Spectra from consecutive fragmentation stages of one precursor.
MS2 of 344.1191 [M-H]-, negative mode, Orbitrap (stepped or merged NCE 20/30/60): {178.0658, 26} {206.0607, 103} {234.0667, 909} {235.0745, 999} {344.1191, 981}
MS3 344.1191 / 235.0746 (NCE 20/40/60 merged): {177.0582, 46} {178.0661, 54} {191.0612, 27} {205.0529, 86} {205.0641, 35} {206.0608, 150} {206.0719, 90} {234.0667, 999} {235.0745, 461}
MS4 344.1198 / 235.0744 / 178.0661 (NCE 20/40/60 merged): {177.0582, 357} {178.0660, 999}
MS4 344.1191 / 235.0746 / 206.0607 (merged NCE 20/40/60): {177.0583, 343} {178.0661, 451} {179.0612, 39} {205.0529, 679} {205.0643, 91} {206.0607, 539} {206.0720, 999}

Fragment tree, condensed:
C21H15FN3O-, minus C7H6F gives C14H9N3O-, minus HN2 gives C14H8NO-
Formula	C21H16FN3O
Smiles	Fc1ccc(COc2cccc(-c3[nH]ncc3-c3ccncc3)c2)cc1
Name	LolCDE-IN-1
